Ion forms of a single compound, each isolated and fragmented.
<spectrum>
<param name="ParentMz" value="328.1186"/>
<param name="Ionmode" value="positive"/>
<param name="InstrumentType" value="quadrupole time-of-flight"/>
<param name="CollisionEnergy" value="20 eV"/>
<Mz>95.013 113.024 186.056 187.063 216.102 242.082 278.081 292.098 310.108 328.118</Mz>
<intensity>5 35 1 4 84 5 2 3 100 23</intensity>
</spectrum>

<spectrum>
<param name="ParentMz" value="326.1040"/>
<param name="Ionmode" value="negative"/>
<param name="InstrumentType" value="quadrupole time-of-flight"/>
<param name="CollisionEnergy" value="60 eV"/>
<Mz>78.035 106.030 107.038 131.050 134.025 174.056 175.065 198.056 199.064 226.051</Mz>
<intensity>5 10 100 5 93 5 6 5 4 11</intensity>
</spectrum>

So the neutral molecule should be 327.1113 from 328.1186 as [M+H]+; 327.1113 from 326.1040 as [M-H]-.
{"formula": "C18H17NO5", "fragments": "from the [M+H]+ precursor, 310.108 C18H16NO4+, 242.082 C14H12NO3+, 216.102 C13H14NO2+, 113.024 C5H5O3+, 95.013 C5H3O2+", "smiles": "COc1cccc(Oc2ccc(NC(=O)C3(C(=O)O)CC3)cc2)c1"}
